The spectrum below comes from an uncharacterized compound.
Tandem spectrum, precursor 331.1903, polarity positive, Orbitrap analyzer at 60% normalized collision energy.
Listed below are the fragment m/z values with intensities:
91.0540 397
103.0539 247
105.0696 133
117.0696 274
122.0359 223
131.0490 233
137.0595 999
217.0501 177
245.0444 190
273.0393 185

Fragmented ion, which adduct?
[M+H]+
What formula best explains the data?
C20H26O4
Molecule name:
1-(4-hydroxy-3-methoxyphenyl)-7-phenylheptane-3,5-diol
Output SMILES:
COc1cc(CCC(O)CC(O)CCc2ccccc2)ccc1O
Where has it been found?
Alpinia officinarum
